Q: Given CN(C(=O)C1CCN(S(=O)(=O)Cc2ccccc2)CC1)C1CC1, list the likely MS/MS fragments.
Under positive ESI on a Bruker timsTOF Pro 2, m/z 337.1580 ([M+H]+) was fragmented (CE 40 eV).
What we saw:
71.049 4 C4H7O+
72.081 2 C4H10N+
82.065 8 C5H8N+
91.055 100 C7H7+
106.066 6 C7H8N+
112.023 36 C5H6NS+
152.045 3
202.124 7
204.103 3
